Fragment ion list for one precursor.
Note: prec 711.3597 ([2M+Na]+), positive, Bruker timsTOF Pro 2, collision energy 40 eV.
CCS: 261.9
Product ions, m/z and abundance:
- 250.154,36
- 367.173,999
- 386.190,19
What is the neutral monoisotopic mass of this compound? 344.1848. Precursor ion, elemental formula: C36H48N8NaO6+. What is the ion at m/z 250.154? C13H20N3O2+. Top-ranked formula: C18H24N4O3. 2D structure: COC1CC(COc2cccnc2)N(C(=O)c2cnn(C(C)C)c2)C1. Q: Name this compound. 3-{[(2S,4R)-4-methoxy-1-[1-(propan-2-yl)-1H-pyrazole-4-carbonyl]pyrrolidin-2-yl]methoxy}pyridine.
